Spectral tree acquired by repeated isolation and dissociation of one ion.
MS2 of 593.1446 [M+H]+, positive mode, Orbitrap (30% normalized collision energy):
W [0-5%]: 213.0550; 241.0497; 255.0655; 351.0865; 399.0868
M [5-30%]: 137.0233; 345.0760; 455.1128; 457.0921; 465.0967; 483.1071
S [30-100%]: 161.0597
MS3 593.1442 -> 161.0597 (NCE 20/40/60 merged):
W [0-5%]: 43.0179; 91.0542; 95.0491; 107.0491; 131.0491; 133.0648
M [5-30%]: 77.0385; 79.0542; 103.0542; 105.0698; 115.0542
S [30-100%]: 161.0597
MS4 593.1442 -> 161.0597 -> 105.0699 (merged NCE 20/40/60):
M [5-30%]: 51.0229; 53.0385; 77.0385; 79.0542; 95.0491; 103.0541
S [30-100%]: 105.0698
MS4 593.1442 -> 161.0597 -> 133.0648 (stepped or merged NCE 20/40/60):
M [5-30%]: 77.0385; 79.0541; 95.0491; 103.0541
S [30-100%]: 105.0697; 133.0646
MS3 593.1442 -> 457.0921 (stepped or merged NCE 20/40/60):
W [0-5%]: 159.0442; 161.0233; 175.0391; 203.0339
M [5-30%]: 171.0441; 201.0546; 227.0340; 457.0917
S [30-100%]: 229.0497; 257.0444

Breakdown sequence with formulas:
C34H25O10+ -(C24H16O8)-> C10H9O2+ -(C2O2)-> C8H9+
C34H25O10+ -(C24H16O8)-> C10H9O2+ -(CO)-> C9H9O+
C34H25O10+ -(C8H8O2)-> C26H17O8+
FORMULA: C34H24O10
SMILES: CC12CC(c3ccc(O)cc3O1)C13OC1(c1ccc(O)cc1O)Oc1cc(-c4cc5ccc(O)cc5o4)cc(O)c1C3C2=O
NAME: Mulberrofuran q
MAIN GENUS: Morus
